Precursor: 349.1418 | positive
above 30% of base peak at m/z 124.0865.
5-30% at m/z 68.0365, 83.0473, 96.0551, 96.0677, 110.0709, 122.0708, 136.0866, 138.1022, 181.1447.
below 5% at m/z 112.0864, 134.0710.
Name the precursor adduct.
[M+H]+
Deduce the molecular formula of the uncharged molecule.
C17H21ClN4O2
Major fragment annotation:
181.1447 C9H17N4+, 138.1022 C7H12N3+, 136.0866 C7H10N3+, 124.0865 C6H10N3+, 122.0708 C6H8N3+, 110.0709 C5H8N3+, 96.0551 C4H6N3+, 68.0365 C3H4N2+
What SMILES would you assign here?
CCn1ccnc1N1CCN(C(=O)COc2ccc(Cl)cc2)CC1
Instrument:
Orbitrap ID-X
Collision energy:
NCE 60%
